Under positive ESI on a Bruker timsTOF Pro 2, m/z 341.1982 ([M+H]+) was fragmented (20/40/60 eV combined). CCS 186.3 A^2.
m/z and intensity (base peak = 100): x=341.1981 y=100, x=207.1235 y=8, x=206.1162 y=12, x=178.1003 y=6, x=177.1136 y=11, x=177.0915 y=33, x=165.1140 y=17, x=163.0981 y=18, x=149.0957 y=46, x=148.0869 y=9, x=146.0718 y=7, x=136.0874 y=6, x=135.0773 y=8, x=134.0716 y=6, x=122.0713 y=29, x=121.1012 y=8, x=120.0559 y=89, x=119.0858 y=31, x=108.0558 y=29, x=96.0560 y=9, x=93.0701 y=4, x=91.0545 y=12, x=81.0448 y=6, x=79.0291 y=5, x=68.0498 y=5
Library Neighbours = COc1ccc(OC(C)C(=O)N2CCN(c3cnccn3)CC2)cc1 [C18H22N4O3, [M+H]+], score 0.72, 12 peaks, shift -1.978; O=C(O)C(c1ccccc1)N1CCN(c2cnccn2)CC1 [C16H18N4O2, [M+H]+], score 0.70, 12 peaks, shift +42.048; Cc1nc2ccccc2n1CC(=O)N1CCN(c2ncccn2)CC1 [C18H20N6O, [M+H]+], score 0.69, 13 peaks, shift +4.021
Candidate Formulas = C18H29ClN2O2 (-2.4 ppm), C19H24N4O2 (+2.9 ppm), C15H30ClFN2O3 (-5.8 ppm), C16H30F2O3S (+7.5 ppm), C17H34Cl2O2 (-7.8 ppm); 36 CHNOPSFCl formulas within 10 ppm
Formula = C19H24N4O2
Fragments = 177.0915 C11H13O2+; 165.1140 C8H13N4+; 163.0981 C8H11N4+; 149.0957 C10H13O+; 122.0713 C6H8N3+; 120.0559 C6H6N3+; 119.0858 C9H11+; 108.0558 C5H6N3+
Groups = amide; benzene ring; piperazine
Name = 1-[4-(pyrazin-2-yl)piperazin-1-yl]-2-(2,4,6-trimethylphenoxy)ethan-1-one
Smiles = Cc1cc(C)c(OCC(=O)N2CCN(c3cnccn3)CC2)c(C)c1
